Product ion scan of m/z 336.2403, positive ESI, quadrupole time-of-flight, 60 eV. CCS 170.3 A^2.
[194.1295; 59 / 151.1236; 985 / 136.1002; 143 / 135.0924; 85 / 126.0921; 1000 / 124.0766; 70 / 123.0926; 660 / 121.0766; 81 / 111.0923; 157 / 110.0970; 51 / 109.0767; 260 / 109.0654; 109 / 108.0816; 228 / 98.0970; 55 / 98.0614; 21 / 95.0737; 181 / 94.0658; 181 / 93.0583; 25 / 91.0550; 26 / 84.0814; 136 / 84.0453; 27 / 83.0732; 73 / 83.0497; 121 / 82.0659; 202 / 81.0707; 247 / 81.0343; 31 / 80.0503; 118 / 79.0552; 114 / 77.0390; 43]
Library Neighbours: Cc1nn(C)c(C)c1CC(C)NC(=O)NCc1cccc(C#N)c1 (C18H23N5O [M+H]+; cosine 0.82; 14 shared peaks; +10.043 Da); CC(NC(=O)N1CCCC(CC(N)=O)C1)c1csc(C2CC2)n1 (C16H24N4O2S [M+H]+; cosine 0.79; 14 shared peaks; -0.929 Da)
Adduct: [M+H]+
Candidate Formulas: C17H29N5O2 (+2.7 ppm), C17H37NOS2 (+4.1 ppm), C12H27F2N9 (-8.1 ppm), C22H29N3 (-9.3 ppm); 11 CHNOPSFCl formulas within 10 ppm
Formula: C17H29N5O2
Fragments: 151.1236 C9H15N2+; 126.0921 C7H12NO+; 123.0926 C7H11N2+
Smiles: Cc1nn(C)c(C)c1CC(C)NC(=O)N1CCCC(CC(N)=O)C1
